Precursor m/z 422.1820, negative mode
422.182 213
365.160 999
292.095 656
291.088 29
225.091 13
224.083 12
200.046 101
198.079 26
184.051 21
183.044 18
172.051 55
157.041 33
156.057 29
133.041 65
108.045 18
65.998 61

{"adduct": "[M-H]-", "neutral_mass": "423.1907", "formula": "C22H25N5O4", "fragments": "365.160 C20H21N4O3-, 133.041 C7H5N2O-", "smiles": "CNC(=O)Nc1cc(Oc2cncc(C)c2)c(-c2ccc(OCC(C)(C)O)nc2)cn1", "instrument": "Orbitrap ID-X", "collision_energy": "merged NCE 20/30/60"}
